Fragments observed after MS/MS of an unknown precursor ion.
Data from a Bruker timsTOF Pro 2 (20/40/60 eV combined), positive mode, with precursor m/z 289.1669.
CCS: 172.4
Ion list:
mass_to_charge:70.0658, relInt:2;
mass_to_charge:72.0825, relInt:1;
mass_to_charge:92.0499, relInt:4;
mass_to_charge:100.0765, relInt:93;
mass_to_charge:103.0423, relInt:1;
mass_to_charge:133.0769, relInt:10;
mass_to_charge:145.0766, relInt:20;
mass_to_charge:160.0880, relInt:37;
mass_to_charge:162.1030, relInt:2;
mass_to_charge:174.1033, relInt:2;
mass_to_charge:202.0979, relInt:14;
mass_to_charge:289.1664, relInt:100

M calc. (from [M+H]+): 289.1669 - 1.0073 = 288.1596 Da
Exam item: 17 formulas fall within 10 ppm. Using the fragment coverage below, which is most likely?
C13H25N2O3P -2.3 ppm, 84%
C14H25ClN2O2 -2.9 ppm, 79%
C15H20N4O2 +3.5 ppm, 100%
C10H21ClN8 +6.4 ppm, 61%
C8H17FN10O +8.8 ppm, 100%
Fragment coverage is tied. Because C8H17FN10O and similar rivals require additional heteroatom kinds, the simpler C15H20N4O2 is chosen (+3.5 ppm; RDBE 8).
Consistent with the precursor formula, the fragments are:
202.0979 C11H12N3O+, loss of morpholine (C4H9NO)
160.0880 C9H10N3+, loss of C6H11NO2
145.0766 C9H9N2+, loss of C6H12N2O2
133.0769 C8H9N2+, loss of C7H12N2O2
100.0765 C5H10NO+, loss of C10H11N3O; methylene-morpholinium
92.0499 C6H6N+, loss of C9H15N3O2
Putative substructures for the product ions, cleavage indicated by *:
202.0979 *CC(=O)NCc1nc2ccccc2n1C
160.0880 *NCc1nc2ccccc2n1C
145.0766 *Cc1nc2ccccc2n1C
133.0769 *c1nc2ccccc2n1C
The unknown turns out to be N-[(1-methylbenzimidazol-2-yl)methyl]-2-morpholin-4-ylacetamide; its formula is C15H20N4O2 and its SMILES is Cn1c(CNC(=O)CN2CCOCC2)nc2ccccc21.
